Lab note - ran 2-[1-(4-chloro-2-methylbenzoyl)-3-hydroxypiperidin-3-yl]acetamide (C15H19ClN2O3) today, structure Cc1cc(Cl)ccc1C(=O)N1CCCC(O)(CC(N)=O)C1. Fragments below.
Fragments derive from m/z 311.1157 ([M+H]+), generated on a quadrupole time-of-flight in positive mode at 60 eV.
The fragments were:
72.9851 39
80.0504 55
89.0415 66
90.0472 46
99.0002 65
125.0162 999
153.0113 251
CCS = 169.2
